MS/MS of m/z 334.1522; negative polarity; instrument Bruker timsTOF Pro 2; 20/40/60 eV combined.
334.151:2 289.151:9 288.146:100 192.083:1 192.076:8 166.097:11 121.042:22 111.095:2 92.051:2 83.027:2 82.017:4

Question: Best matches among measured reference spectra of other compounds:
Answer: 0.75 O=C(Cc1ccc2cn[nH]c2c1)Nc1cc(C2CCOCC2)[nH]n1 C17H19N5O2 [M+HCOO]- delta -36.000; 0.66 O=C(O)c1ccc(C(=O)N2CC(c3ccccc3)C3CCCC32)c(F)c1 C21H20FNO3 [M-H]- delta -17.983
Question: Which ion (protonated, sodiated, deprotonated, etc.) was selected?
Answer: [M+HCOO]-
Question: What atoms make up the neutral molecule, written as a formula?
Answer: C14H19N5O2
Question: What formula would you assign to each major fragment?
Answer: 288.146 C14H18N5O2-; 166.097 C8H12N3O-; 121.042 C6H5N2O-
Question: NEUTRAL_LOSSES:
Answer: CH2O2 (formic acid from the adduct) to 288.146
Question: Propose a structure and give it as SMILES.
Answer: O=C(Cc1ccnn1C)NC1CCCC1Oc1cn[nH]c1
